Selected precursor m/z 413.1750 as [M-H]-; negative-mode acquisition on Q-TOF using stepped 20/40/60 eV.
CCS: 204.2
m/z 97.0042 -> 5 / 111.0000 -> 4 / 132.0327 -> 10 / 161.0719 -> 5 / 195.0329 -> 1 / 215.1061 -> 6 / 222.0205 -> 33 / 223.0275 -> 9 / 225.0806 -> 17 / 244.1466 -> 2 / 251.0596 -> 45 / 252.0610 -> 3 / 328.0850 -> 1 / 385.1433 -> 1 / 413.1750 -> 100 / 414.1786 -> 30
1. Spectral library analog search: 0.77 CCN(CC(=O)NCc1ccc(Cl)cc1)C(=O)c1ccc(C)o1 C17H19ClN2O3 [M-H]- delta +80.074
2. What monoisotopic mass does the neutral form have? 414.1823
3. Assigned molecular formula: C22H27ClN4O2
4. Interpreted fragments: 251.0596 C12H12ClN2O2-, 225.0806 C11H14ClN2O-, 222.0205 C10H7ClN2O2-, 161.0719 C9H9N2O-, 111.0000 C6H4Cl-
5. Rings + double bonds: 11
6. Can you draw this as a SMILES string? CCN(CC(=O)NCc1ccc(Cl)cc1)C(=O)c1cccnc1N1CCCCC1
